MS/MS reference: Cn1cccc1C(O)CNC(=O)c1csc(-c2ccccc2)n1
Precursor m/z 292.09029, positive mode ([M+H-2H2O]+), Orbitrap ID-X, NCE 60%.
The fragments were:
# m/z	norm. int.	ion
79.02074	44
79.05382	185	C6H7+
80.04926	33	C5H6N+
94.06473	294	C6H8N+
95.04871	82
103.05381	124
105.06950	765
131.06008	60	C8H7N2+
145.07570	427
148.02137	49
156.06808	97
157.07544	41
174.02460	355	C9H6N2S+
188.03991	60	C10H8N2S+
189.04798	1000	C10H9N2S+
292.09106	276	C17H14N3S+
